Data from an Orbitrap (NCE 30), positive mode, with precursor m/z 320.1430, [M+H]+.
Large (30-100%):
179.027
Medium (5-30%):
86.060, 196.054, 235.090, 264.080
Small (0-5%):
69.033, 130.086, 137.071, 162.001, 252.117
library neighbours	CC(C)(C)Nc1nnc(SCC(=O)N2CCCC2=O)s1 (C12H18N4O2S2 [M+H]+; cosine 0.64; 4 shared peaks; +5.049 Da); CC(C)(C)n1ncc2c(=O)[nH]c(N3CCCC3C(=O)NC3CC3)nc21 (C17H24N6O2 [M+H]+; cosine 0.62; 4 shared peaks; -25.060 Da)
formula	C16H21N3O2S
precursor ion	C16H22N3O2S+
fragments	264.080 C12H14N3O2S+; 235.090 C12H15N2OS+; 196.054 C8H10N3OS+; 179.027 C8H7N2OS+; 162.001 C8H4NOS+; 137.071 C7H9N2O+; 86.060 C4H8NO+; 69.033 C4H5O+
neutral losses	C4H8 (butene) to 264.080
groups	amide, aniline nitrogen, benzene ring
name	N-tert-butyl-4-{[(cyclopropylcarbonyl)carbamothioyl]amino}benzamide
smiles	CC(C)(C)NC(=O)c1ccc(NC(=S)NC(=O)C2CC2)cc1
